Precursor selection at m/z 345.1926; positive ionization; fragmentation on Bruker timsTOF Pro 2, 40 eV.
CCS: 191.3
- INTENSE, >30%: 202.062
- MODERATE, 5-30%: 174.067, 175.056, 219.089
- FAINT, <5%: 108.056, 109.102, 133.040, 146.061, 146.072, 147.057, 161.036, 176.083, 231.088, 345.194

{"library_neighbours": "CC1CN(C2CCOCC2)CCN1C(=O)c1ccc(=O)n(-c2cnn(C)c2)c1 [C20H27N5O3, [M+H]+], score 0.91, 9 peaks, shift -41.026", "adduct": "[M+H]+", "candidate_formulas": "C18H24N4O3 (+1.4 ppm), C14H28F3N2O2P (+3.7 ppm), C9H29N8O2PS (-5.4 ppm); 44 CHNOPSFCl formulas within 10 ppm", "formula": "C18H24N4O3", "fragments": "219.089 C10H11N4O2+, 202.062 C10H8N3O2+, 174.067 C9H8N3O+, 161.036 C8H5N2O2+", "groups": "amide; alcohol; pyridine; pyrazole", "smiles": "Cn1cc(-n2cc(C(=O)NCCC3CCCCC3O)ccc2=O)cn1"}
